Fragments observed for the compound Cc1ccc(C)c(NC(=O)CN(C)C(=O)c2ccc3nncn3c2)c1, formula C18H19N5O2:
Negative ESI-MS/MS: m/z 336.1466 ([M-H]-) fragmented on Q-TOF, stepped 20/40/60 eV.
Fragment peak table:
TALL: 189.078 [C9H9N4O-] 215.058 [C10H7N4O2-] | MEDIUM: 145.051 [C7H5N4-] 147.044 174.055 200.034 [C9H4N4O2-] | SHORT: 118.041 [C6H4N3-] 132.056 146.059 [C9H8NO-] 147.057
